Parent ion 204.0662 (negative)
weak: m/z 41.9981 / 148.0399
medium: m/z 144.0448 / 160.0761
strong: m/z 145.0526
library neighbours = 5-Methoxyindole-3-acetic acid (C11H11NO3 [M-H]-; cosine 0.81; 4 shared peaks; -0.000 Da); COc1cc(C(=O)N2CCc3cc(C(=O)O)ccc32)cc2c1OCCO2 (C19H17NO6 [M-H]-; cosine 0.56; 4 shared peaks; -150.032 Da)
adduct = [M-H]-
formula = C11H11NO3
fragments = 160.0761 C10H10NO-; 145.0526 C9H7NO-; 144.0448 C9H6NO-
neutral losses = CO2 (carbon dioxide) to 160.0761
rdbe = 7
smiles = CC1(C)C(=O)Nc2cc(C(=O)O)ccc21
instrument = Orbitrap ID-X
collision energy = NCE 60%
